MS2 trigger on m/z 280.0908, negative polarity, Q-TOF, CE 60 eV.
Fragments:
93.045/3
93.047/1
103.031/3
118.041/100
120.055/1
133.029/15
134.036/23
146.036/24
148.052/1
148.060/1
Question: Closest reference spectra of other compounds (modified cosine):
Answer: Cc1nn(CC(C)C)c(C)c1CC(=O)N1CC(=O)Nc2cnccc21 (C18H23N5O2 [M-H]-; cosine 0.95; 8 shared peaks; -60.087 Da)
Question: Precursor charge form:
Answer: [M-H]-
Question: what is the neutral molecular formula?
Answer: C13H13F2N3O2
Question: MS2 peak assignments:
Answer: 146.036 C7H4N3O-, 134.036 C6H4N3O-, 118.041 C6H4N3-
Question: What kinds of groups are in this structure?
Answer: amide, lactam, pyridine
Question: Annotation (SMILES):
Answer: O=C1CN(C(=O)CC2CC(F)(F)C2)c2ccncc2N1
